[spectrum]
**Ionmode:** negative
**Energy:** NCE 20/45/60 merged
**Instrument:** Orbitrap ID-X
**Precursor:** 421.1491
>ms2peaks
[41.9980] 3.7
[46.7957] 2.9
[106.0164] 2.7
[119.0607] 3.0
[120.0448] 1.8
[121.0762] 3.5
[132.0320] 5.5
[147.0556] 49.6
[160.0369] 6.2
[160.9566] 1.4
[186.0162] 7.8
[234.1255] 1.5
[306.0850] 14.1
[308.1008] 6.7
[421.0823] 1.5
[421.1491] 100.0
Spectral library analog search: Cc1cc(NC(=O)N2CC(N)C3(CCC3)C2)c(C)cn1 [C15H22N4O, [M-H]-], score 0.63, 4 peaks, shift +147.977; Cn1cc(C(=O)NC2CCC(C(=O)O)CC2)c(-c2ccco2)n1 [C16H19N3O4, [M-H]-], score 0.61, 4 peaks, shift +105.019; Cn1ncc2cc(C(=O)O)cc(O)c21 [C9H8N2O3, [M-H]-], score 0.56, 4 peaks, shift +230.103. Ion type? [M-H]-. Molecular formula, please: C20H21F3N4O3. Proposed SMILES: c1ccc(C(F)(F)F)cc1NC(=O)Cn1nc(C(=O)N2CCOCC2)cc1C1CC1.
